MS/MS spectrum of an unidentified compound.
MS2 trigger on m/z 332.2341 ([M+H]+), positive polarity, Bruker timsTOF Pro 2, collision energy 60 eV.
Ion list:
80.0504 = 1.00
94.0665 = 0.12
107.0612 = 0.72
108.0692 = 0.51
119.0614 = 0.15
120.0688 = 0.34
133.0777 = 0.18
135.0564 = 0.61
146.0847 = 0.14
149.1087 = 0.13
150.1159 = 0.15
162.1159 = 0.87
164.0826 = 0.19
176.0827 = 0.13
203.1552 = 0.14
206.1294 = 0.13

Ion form [M+H]+; neutral M computed as 332.2341 - 1.0073 = 331.2268.
Accurate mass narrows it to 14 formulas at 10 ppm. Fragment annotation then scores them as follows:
C19H29N3O2 +2.6 ppm, 100%
C12H26FN9O +7.2 ppm, 78%
C14H27F2N7 -8.4 ppm, 72%
C17H28F3N3 +9.9 ppm, 78%
Note: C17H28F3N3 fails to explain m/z 135.0564, but C19H29N3O2 accounts for it as C7H7N2O+.
Since C19H29N3O2 explains more fragment intensity than any rival, it was chosen (+2.6 ppm, RDBE 7).
Fragments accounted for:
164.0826 C8H10N3O+, loss of C11H20O
162.1159 C10H14N2+, loss of C9H16NO2
135.0564 C7H7N2O+, loss of C12H23NO
133.0777 C8H9N2+, loss of C11H21NO2
120.0688 C7H8N2+, loss of C12H22NO2
119.0614 C7H7N2+, loss of C12H23NO2
108.0692 C6H8N2+, loss of C13H22NO2
107.0612 C6H7N2+, loss of C13H23NO2
80.0504 C5H6N+, loss of C14H24N2O2
Substructure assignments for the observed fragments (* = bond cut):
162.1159 *c1ccnc(N(C)CC2CC2)c1
135.0564 *C(=O)c1ccnc(N(*)C)c1
120.0688 *CN(C)c1cc(*)ccn1
119.0614 *CN(C)c1cc(*)ccn1
The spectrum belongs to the C19H29N3O2 compound CN(CC1CC1)c1cc(C(=O)N2CC(C)(C)C(O)C2(C)C)ccn1.
